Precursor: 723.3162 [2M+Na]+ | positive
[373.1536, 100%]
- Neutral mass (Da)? 350.1630
- Predicted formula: C21H22N2O3
- Elemental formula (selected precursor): C42H44N4NaO6+
- MS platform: Bruker timsTOF Pro 2
- Which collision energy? 20/40/60 eV combined
- CCS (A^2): 265.8
